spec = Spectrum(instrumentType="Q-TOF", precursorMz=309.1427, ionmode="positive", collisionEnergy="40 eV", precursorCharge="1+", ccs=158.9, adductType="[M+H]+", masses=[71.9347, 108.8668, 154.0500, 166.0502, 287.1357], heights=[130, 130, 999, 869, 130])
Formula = C13H19F3N2O3
Precursor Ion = C13H20F3N2O3+
Fragments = 166.0502 C8H8NO3+, 154.0500 C7H8NO3+
Groups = amide, alcohol, pyrrolidine, trifluoromethyl
Smiles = NC(=O)C1CN(C(=O)C2(O)CCCCC2)CC1C(F)(F)F
